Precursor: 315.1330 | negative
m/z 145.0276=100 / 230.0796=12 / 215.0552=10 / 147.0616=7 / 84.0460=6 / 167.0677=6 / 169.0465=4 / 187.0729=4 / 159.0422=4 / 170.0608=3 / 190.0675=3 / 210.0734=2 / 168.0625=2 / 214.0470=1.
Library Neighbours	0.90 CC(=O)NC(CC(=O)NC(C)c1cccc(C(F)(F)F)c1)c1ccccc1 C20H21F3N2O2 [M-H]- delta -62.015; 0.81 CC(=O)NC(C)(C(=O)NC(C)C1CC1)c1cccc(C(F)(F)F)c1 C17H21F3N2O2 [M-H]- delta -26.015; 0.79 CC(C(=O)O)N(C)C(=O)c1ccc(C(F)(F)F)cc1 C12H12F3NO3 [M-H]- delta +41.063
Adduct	[M-H]-
Candidate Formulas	C10H25N2O7P (+1.1 ppm), C15H19F3N2O2 (+1.3 ppm), C18H18F2N2O (+4.9 ppm), C21H17FN2 (+8.5 ppm); 42 CHNOPSFCl formulas within 10 ppm
Formula	C15H19F3N2O2
Precursor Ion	C15H18F3N2O2-
Fragments	230.0796 C11H11F3NO-, 145.0276 C7H4F3-, 84.0460 C4H6NO-
Smiles	CCCNC(=O)C(C)(NC(C)=O)c1cccc(C(F)(F)F)c1
Instrument	Bruker timsTOF Pro 2
Collision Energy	40 eV
Ccs	171.4
